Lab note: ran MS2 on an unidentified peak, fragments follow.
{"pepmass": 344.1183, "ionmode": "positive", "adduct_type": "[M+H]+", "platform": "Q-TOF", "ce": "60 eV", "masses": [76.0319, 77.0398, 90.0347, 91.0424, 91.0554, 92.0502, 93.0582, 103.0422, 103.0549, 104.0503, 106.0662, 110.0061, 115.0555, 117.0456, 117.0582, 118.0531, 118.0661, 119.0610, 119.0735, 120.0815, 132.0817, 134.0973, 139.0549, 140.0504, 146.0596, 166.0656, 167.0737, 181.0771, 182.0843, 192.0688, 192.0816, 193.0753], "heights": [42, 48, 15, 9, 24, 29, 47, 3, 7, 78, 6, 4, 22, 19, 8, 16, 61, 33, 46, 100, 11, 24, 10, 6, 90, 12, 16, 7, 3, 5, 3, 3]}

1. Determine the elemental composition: C16H17N5O2S
2. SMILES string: CC(C)N(c1ccccc1)S(=O)(=O)c1cccc(-n2cnnn2)c1
